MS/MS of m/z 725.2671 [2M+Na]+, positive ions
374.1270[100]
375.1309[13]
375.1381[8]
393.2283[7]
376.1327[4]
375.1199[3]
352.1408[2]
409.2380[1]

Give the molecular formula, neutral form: C20H18FN3O2. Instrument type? Bruker timsTOF Pro 2. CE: 40 eV.
